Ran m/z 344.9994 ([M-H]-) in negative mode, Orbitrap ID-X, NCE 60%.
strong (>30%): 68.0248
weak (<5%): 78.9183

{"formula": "C14H11BrN4O2", "rdbe": "11", "smiles": "O=C(Nc1ccc(Cn2cncn2)cc1)c1ccc(Br)o1"}
